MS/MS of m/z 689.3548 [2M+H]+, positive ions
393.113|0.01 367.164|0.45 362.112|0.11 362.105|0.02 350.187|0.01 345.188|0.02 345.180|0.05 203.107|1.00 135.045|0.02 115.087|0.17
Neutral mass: 344.1736
Give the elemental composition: C19H24N2O4
Which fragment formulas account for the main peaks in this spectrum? 345.180 C19H25N2O4+; 203.107 C13H15O2+; 115.087 C5H11N2O+
Groups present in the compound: amide, lactam, benzene ring
Inferred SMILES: O=C1CCN(C(=O)C2(c3ccc4c(c3)OCO4)CCCCC2)CCN1
Q: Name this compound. 1-[1-(1,3-dioxaindan-5-yl)cyclohexanecarbonyl]-1,4-diazepan-5-one
Instrument: Bruker timsTOF Pro 2
Energy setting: 40 eV
CCS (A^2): 255.2
